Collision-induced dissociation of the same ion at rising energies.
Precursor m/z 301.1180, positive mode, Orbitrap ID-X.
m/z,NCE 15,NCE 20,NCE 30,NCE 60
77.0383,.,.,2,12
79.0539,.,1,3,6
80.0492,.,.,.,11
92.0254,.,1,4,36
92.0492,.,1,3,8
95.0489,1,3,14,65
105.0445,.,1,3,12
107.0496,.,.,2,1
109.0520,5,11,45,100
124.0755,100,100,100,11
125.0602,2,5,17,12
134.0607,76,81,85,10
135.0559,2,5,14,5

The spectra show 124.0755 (C7H10NO+) as the strongest signal at low energy, with 109.0520 (C6H7NO+) taking its place at high energy.
Question: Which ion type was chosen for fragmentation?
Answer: [M+H]+
Question: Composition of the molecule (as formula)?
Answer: C16H16N2O4
Question: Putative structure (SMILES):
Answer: COc1ccc(C=NOC(=O)Nc2ccccc2OC)cc1
